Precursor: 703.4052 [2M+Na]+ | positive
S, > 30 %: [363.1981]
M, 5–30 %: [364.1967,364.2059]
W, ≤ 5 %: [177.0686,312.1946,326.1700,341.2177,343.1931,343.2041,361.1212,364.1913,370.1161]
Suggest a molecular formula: C17H26F2N4O. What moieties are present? urea, piperidine, pyrazole. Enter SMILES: Cn1nccc1C1CCCCN1C(=O)NCC1CCC(F)(F)CC1. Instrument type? Bruker timsTOF Pro 2. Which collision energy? 40 eV. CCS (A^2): 254.1.
